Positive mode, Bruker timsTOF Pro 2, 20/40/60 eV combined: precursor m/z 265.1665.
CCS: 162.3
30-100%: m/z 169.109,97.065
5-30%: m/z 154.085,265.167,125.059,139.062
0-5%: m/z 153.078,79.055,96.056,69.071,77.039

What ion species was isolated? [M+H]+
Formula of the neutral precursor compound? C13H20N4O2
Write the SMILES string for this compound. COc1ncnc(N(C)C)c1NC(=O)C1CC1(C)C
